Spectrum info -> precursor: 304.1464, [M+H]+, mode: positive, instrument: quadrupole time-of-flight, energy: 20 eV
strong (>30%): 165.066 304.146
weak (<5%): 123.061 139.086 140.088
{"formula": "C16H18FN3O2", "smiles": "Cc1cc(=O)n(C)cc1NC(=O)NCCc1ccccc1F"}
